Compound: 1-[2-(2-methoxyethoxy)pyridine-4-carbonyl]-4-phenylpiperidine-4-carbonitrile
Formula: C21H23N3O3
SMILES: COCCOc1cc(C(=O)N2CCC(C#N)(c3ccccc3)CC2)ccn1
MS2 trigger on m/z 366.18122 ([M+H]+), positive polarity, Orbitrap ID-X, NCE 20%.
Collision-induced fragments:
big peaks (above 30% of base peak) at m/z 308.13897 [C18H18N3O2+], 366.18041 [C21H24N3O3+].
mid-size peaks (5-30%) at m/z 59.04890 [C3H7O+], 334.15447 [C20H20N3O2+], 281.12833 [C17H17N2O2+].
